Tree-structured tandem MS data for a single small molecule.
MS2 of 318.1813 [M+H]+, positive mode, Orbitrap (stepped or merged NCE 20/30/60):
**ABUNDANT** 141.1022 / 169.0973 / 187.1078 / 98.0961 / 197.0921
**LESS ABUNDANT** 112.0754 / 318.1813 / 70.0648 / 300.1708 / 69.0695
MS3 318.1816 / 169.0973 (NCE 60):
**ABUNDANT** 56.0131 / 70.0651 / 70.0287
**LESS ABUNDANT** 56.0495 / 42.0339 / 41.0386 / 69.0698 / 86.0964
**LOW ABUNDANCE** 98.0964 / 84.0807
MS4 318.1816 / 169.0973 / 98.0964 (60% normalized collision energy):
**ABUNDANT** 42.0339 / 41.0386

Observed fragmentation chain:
C17H24N3O3+, minus C9H11NO gives C8H13N2O2+, minus C2HNO2 gives C6H12N+
1. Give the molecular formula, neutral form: C17H23N3O3
2. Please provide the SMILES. CCC1(CC)NC(=O)N(CC(=O)Nc2cc(C)cc(C)c2)C1=O
